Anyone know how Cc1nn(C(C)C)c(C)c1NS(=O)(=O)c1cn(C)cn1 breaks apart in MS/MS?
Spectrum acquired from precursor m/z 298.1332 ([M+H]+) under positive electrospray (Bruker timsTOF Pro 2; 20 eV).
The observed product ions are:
[110.072, 11] [C5H8N3+]  [111.080, 15]  [129.012, 13] [C4H5N2OS+]  [138.104, 3] [C7H12N3+]  [147.023, 19]  [152.119, 100] [C8H14N3+]  [153.127, 93]  [256.088, 10] [C9H14N5O2S+]  [298.134, 53] [C12H20N5O2S+]
CCS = 169.5
